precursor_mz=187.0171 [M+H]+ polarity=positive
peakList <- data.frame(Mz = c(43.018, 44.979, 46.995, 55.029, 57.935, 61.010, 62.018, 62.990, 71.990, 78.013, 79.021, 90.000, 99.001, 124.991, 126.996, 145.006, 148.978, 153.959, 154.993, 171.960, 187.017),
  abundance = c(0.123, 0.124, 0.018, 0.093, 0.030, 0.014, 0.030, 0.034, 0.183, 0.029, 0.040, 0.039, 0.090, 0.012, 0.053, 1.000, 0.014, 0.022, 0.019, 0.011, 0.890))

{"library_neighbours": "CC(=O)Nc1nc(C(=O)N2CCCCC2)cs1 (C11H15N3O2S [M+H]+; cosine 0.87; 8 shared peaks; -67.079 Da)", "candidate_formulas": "C6H6N2O3S (-0.5 ppm), C4H8F2N2S2 (+0.7 ppm), C5H8ClFO4 (+1.7 ppm), C4H8FO5P (+2.6 ppm); 5 CHNOPSFCl formulas within 5 ppm", "formula": "C6H6N2O3S", "precursor_ion": "C6H7N2O3S+", "neutral_losses": "C2H2O (ketene) to 145.006", "smiles": "CC(=O)Nc1nc(C(=O)O)cs1", "instrument": "Orbitrap ID-X", "collision_energy": "NCE 20/45/60 merged"}
